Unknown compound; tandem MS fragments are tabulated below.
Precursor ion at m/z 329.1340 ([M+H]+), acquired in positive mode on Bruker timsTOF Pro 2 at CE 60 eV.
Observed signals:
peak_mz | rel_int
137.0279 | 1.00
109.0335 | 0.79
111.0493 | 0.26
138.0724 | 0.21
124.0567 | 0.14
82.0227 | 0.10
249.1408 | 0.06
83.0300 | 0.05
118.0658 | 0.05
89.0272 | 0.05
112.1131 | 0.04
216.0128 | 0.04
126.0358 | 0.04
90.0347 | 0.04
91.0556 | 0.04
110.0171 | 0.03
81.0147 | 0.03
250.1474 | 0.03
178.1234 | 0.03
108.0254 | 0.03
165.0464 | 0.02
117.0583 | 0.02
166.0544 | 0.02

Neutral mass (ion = [M+H]+): 329.1340 - 1.0073 = 328.1267 Da.
Formula: C15H21FN2O3S, +3.1 ppm, RDBE 6 (one of 60 candidates at 10 ppm).
Peak-by-peak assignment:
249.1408 C14H18FN2O+, loss of CH4O2S
216.0128 C8H7FNO3S+, loss of C7H15N
138.0724 C8H9FN+, loss of C7H13NO3S
124.0567 C7H7FN+, loss of C8H15NO3S
112.1131 C7H14N+, loss of C8H8FNO3S
Which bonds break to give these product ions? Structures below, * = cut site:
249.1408 *Nc1cc(C(=O)N2CCCC(C)CC2)ccc1F
216.0128 *C(=O)c1ccc(F)c(NS(C)(=O)=O)c1
112.1131 *N1CCCC(C)CC1
Our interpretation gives N-[2-fluoro-5-(4-methylazepane-1-carbonyl)phenyl]methanesulfonamide (C15H21FN2O3S): CC1CCCN(C(=O)c2ccc(F)c(NS(C)(=O)=O)c2)CC1
